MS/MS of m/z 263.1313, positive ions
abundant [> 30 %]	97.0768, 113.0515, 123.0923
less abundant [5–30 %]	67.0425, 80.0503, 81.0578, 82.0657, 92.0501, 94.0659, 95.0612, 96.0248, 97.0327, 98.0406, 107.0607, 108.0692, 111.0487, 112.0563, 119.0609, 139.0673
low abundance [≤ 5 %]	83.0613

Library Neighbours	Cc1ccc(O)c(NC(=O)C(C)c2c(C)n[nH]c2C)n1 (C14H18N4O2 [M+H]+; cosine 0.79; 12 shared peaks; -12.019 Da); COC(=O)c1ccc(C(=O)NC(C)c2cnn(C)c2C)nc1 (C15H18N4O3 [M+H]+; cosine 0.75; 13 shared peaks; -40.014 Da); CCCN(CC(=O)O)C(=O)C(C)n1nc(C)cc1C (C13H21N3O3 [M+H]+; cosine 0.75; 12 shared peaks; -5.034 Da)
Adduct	[M+H]+
Formula	C13H15FN4O
Fragments	139.0673 C7H8FN2+, 119.0609 C7H7N2+, 113.0515 C5H6FN2+, 107.0607 C6H7N2+, 98.0406 C5H5FN+, 97.0768 C5H9N2+, 97.0327 C5H4FN+, 96.0248 C5H3FN+
Groups	amide; pyridine; pyrazole; aryl fluoride
Smiles	Cc1cc(C)n(C(C)C(=O)Nc2ccncc2F)n1
Instrument	Bruker timsTOF Pro 2
Collision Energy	60 eV
